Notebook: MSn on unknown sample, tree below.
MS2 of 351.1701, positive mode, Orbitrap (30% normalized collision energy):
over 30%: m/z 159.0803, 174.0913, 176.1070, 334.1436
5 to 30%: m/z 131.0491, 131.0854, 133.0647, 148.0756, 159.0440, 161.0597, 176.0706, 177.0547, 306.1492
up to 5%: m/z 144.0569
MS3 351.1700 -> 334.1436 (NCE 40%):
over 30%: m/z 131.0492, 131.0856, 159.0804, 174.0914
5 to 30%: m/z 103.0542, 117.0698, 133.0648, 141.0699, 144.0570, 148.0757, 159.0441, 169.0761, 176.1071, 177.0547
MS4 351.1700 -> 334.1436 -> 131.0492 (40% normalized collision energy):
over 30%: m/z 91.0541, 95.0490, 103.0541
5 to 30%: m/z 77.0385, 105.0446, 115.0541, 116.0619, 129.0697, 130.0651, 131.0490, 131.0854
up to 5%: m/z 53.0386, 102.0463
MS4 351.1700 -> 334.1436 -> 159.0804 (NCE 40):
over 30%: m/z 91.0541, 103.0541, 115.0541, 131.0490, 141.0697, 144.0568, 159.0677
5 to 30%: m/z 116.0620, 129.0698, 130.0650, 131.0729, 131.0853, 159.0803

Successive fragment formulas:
C21H23N2O3+ -(H3N)-> C21H20NO3+ -(C12H13NO2)-> C9H7O+
C21H23N2O3+ -(H3N)-> C21H20NO3+ -(C10H9NO2)-> C11H11O+
1. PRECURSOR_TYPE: [M+H]+
2. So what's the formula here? C21H22N2O3
3. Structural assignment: NC(=O)c1ccccc1CCC(=O)N1Cc2ccc(O)cc2C2(CC2)C1
